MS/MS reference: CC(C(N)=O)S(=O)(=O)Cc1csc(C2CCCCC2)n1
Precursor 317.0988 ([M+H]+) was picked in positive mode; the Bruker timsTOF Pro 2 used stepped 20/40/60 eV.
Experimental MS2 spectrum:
180.084,100.0%[C10H14NS+] 317.099,78.8%[C13H21N2O3S2+] 98.006,9.2%[C4H4NS+] 208.116,8.6% 70.995,7.2%[C3H3S+] 110.097,4.7% 83.086,4.6%[C6H11+] 138.036,3.4%[C7H8NS+].
